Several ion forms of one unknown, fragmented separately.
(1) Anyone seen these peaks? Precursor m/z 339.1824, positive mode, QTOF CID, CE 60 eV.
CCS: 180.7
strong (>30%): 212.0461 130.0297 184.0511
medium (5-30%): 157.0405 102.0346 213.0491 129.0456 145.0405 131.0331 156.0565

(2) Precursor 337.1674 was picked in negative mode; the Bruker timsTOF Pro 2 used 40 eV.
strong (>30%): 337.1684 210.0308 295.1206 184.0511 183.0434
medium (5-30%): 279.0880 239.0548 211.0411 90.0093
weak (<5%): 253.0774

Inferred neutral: 338.1751 from 339.1824 as [M+H]+; 338.1747 from 337.1674 as [M-H]-
So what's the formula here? C19H22N4O2. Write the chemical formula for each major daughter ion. from the [M+H]+ precursor, 212.0461 C11H6N3O2+, 184.0511 C10H6N3O+, 156.0565 C9H6N3+. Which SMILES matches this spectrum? CC1CC1CN(C(=O)c1c[nH]n2c1nc(=O)c1ccccc12)C(C)C. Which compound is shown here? N-[(2-methylcyclopropyl)methyl]-5-oxo-N-(propan-2-yl)-1H,5H-pyrazolo[1,5-a]quinazoline-3-carboxamide.
